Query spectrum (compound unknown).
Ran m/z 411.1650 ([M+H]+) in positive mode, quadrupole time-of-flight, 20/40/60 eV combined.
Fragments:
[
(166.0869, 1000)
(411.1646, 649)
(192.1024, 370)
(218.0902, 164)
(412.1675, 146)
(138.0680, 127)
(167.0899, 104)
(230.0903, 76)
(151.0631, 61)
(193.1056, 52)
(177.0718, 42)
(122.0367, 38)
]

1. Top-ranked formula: C19H21F3N4O3
2. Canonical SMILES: COc1cc(OC)cc(N2CCC(N(C)c3nc(C)cc(C(F)(F)F)n3)C2=O)c1
